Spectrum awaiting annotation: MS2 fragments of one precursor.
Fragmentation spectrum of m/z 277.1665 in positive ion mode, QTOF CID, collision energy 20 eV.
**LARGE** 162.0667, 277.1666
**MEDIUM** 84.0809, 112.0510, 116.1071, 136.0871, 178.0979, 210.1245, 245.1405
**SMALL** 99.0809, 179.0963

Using [M+H]+, the arithmetic 277.1665 - 1.0073 gives 276.1592 Da for M.
Against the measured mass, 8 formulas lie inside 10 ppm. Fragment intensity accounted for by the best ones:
C14H20N4O2 +2.2 ppm, 100%
C12H25N2O3P -3.8 ppm, 100%
C13H25ClN2O2 -4.5 ppm, 95%
Tie-break: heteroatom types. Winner C14H20N4O2 (+2.2 ppm, RDBE 7); runner-up C12H25N2O3P needs more element kinds.
Fragment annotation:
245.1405 C13H17N4O+, loss of methanol (CH4O)
162.0667 C8H8N3O+, loss of C6H13NO
136.0871 C7H10N3+, loss of C7H11NO2
116.1071 C6H14NO+, loss of C8H7N3O
84.0809 C5H10N+, loss of C9H11N3O2
Structural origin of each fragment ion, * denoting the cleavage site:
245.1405 *C1(CNC(=O)Nc2cnc(C3CC3)nc2)CCC1
162.0667 *C(=O)Nc1cnc(C2CC2)nc1
136.0871 *Nc1cnc(C2CC2)nc1
116.1071 *NCC1(OC)CCC1
Hence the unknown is COC1(CNC(=O)Nc2cnc(C3CC3)nc2)CCC1, corresponding to C14H20N4O2.
